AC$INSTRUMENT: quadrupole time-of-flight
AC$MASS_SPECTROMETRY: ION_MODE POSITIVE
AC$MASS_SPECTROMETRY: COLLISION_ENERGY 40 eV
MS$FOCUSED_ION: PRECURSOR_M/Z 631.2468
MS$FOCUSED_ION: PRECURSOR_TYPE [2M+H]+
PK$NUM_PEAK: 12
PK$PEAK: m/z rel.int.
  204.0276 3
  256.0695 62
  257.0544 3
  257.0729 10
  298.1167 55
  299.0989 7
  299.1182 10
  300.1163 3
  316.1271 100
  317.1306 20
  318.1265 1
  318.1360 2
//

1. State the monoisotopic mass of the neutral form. 315.1195
2. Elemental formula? C14H16F3N3O2
3. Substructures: amide; primary amine; pyridine; pyrrolidine; trifluoromethyl
4. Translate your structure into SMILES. NC12CCC1CN(C(=O)c1cccn(CC(F)(F)F)c1=O)C2
